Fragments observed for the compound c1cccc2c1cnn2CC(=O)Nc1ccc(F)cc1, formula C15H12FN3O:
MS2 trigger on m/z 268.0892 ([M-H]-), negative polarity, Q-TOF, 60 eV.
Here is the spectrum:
90.035 6, 102.035 7, 110.042 21, 115.029 5, 117.046 100, 129.044 3
